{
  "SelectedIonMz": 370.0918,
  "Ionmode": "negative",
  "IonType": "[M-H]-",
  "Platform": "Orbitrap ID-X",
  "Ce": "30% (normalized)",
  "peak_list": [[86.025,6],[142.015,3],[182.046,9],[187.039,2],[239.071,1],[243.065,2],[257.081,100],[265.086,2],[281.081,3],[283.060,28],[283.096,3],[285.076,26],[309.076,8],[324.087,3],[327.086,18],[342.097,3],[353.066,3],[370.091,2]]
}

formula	C19H17NO7
smiles	NC(=O)C1=C(O)C2(O)C(=O)C3=C(O)c4c(O)cccc4CC3CC2CC1=O
name	Incyclinide
